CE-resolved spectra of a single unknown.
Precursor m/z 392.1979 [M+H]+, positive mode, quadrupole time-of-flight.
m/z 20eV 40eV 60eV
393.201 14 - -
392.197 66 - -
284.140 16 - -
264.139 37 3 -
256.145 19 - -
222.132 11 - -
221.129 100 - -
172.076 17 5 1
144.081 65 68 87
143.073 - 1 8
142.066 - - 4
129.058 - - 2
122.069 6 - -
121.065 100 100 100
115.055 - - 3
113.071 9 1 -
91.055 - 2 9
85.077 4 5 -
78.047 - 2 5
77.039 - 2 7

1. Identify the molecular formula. C23H25N3O3
2. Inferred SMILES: COc1ccc(CN2CCC(NC(=O)Cc3c[nH]c4c(C)cccc34)C2=O)cc1
